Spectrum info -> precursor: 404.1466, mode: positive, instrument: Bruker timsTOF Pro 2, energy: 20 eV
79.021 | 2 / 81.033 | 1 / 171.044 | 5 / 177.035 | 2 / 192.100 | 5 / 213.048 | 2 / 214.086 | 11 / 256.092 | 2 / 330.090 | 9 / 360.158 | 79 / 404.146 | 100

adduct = [M+Na]+
formula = C22H23NO5
neutral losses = CO2 (carbon dioxide) to 360.158
rdbe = 12
smiles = COc1cc2c(cc1OC)C(CC(=O)O)N(C(=O)C1Cc3ccccc31)CC2
